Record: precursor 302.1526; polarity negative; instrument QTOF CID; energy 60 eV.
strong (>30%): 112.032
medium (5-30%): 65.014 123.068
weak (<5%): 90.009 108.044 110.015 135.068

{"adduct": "[M-H]-", "candidate_formulas": "C10H23F2N3O5 (-2.3 ppm), C14H18FN7 (-3.0 ppm), C16H21N3O3 (+5.2 ppm); 21 CHNOPSFCl formulas within 10 ppm", "formula": "C14H18FN7", "smiles": "CNc1cc(N2CCCC2CNc2cc(F)ncn2)ncn1"}
